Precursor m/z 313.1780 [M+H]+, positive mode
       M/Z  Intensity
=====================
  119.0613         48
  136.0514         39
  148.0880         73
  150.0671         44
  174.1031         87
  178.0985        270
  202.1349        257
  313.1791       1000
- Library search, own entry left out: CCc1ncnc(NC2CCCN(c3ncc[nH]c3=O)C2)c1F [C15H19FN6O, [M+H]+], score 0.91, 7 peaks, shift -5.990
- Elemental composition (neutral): C16H20N6O
- Fragment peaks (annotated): 202.1349 C12H16N3+, 178.0985 C9H12N3O+, 174.1031 C10H12N3+, 150.0671 C7H8N3O+, 148.0880 C8H10N3+, 136.0514 C6H6N3O+, 119.0613 C7H7N2+
- Report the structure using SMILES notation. O=c1[nH]ccnc1N1CCCC(Nc2ccnc(C3CC3)n2)C1
- Instrument: Bruker timsTOF Pro 2
- Energy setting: stepped 20/40/60 eV
- Collision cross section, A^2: 172.3
